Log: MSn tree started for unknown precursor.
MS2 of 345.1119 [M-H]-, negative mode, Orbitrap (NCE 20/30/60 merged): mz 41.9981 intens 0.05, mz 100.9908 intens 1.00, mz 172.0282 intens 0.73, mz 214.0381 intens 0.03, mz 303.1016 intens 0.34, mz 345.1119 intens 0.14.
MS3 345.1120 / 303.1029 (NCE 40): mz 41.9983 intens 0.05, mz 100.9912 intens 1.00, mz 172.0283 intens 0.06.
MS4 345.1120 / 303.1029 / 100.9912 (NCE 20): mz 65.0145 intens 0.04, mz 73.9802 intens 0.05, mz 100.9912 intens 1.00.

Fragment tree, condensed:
C17H18ClN4O2-, minus C2H2O gives C15H16ClN4O-, minus C12H14N2O gives C3H2ClN2-
formula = C17H19ClN4O2
smiles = CC(=O)N1CCC(NC(=O)CCn2cc(Cl)cn2)c2ccccc21
